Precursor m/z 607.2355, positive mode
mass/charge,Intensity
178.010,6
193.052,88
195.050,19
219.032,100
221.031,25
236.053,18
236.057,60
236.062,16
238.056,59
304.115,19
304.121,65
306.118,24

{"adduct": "[2M+H]+", "formula": "C16H18ClN3O", "smiles": "Cc1nn(-c2ccc(Cl)cc2)cc1C(=O)NC1CCCC1", "name": "1-(4-chlorophenyl)-N-cyclopentyl-3-methyl-1H-pyrazole-4-carboxamide", "instrument": "Bruker timsTOF Pro 2", "collision_energy": "60 eV"}
